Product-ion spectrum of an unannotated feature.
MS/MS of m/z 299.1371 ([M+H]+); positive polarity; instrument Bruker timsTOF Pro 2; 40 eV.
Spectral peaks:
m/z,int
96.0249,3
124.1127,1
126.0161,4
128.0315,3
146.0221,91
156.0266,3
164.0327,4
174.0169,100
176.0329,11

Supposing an [M+H]+ ion, M works out to 299.1371 - 1.0073 = 298.1298 Da.
Of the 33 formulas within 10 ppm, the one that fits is C15H17F3N2O (+1.8 ppm, RDBE 7).
Candidate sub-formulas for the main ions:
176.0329 C7H5F3NO+, loss of C8H13N
174.0169 C7H3F3NO+, loss of C8H15N
146.0221 C6H3F3N+, loss of C9H15NO
Structure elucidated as O=C(c1ccc(C(F)(F)F)nc1)N1CCC(CC2CC2)C1; its formula is C15H17F3N2O.
